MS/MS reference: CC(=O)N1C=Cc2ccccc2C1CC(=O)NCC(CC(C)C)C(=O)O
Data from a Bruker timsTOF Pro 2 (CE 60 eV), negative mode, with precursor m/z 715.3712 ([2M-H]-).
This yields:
100.0396|89; 144.1028|837; 160.0770|26; 186.1136|315; 187.0875|57; 229.0985|81; 315.1715|254; 357.1822|1000
Collision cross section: 263.6
